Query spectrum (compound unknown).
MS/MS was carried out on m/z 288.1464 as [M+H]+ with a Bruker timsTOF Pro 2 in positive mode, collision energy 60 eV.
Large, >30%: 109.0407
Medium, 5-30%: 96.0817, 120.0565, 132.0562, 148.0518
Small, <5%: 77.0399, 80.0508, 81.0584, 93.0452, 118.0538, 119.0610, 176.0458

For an [M+H]+ ion, the uncharged species has mass 288.1464 - 1.0073 = 287.1391 Da.
Formula: C14H17N5O2, +3.1 ppm, RDBE 9 (one of 18 candidates at 10 ppm).
Working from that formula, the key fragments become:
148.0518 C7H6N3O+, loss of C7H12N2O
132.0562 C7H6N3+, loss of C7H12N2O2
120.0565 C6H6N3+, loss of C8H12N2O2
109.0407 C5H5N2O+, loss of C9H13N3O
96.0817 C6H10N+, loss of C8H8N4O2
Which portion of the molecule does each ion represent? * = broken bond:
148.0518 *c1cc(-c2ccn(C)n2)on1
96.0817 *C1CC2(C1)CC2N
The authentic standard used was N-{1-aminospiro[2.3]hexan-5-yl}-5-(1-methyl-1H-pyrazol-3-yl)-1,2-oxazole-3-carboxamide, C14H17N5O2, SMILES Cn1ccc(-c2cc(C(=O)NC3CC4(C3)CC4N)no2)n1.
